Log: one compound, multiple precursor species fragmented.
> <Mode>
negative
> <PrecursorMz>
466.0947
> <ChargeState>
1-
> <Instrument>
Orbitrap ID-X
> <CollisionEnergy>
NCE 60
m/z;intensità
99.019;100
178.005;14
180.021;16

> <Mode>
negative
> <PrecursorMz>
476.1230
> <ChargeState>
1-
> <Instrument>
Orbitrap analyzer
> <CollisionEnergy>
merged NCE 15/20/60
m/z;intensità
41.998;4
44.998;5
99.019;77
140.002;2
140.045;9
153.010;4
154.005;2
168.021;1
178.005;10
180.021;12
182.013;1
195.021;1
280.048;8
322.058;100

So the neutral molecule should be 431.1253 from 466.0947 as [M+Cl]-, 431.1248 from 476.1230 as [M+HCOO]-.
Molecular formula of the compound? C21H22ClN3O5. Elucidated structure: O=C(CNC(=O)OCc1ccccc1)NCCN1Cc2cc(Cl)ccc2OCC1=O.
